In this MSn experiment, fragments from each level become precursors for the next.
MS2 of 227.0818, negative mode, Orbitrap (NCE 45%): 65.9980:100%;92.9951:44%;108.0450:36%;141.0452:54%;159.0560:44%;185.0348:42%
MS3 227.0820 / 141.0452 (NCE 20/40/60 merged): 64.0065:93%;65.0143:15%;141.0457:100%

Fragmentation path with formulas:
C13H11N2O2-, minus C4H6O2 gives C9H5N2-
1. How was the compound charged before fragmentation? [M-H]-
2. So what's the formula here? C13H12N2O2
3. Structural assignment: O=C(O)c1cnn(-c2ccccc2)c1C1CC1
